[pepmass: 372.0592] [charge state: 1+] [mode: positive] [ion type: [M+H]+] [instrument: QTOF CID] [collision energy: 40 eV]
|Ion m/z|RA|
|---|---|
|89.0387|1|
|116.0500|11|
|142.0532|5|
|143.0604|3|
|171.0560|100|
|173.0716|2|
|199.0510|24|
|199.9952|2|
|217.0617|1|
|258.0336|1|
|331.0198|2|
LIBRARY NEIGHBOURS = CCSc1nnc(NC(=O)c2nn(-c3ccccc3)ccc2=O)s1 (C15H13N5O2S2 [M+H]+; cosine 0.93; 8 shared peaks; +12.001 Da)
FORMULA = C16H13N5O2S2
SMILES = C=CCSc1nnc(NC(=O)c2nn(-c3ccccc3)ccc2=O)s1
